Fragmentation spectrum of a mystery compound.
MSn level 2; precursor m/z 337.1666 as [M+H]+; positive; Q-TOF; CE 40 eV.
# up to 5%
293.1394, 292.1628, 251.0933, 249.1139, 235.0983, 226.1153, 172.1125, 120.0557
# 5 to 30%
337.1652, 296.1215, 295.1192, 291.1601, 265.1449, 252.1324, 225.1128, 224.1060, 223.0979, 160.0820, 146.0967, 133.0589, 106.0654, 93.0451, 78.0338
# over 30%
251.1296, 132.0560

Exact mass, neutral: 336.1586. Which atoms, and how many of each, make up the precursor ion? C19H21N4O2+. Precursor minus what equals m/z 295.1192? C3H6. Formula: C19H20N4O2. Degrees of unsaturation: 12. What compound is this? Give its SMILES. C=CCOC(C)C(=O)Nc1ccc(Cc2nnc3ccccn23)cc1. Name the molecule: 2-(prop-2-en-1-yloxy)-N-[4-({[1,2,4]triazolo[4,3-a]pyridin-3-yl}methyl)phenyl]propanamide.
